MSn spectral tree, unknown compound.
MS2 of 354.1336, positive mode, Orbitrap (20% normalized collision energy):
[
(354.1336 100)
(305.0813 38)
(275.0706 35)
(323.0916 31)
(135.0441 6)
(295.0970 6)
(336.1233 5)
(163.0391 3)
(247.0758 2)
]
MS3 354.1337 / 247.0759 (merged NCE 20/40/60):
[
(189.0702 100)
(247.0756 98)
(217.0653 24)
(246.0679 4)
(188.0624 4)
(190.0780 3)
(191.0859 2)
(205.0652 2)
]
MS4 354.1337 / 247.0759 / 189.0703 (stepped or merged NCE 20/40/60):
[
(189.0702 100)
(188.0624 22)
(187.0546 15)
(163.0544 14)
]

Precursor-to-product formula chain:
C20H20NO5+, minus C3H9NO3 gives C17H11O2+, minus C2H2O2 gives C15H9+
Which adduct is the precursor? [M+H]+. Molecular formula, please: C20H19NO5. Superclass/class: Alkaloids and derivatives > Benzophenanthridine alkaloids > Hexahydrobenzophenanthridine alkaloids. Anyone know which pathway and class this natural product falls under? Alkaloids; Tyrosine alkaloids. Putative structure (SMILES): CN1Cc2c(ccc3c2OCO3)C2C(O)Cc3cc4c(cc3C21)OCO4. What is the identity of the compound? Chelidonine. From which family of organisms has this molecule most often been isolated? Papaveraceae.
